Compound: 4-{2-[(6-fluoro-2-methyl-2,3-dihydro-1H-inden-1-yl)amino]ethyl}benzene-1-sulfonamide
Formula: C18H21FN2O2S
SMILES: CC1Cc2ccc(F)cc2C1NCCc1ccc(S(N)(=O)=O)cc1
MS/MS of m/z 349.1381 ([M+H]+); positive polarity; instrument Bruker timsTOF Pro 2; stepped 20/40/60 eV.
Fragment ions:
109.045; 551
134.074; 27
142.052; 25
149.071; 132
149.077; 1000
158.096; 22
167.017; 74
184.042; 111
201.069; 79
201.075; 31
203.066; 25
CCS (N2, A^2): 253.9
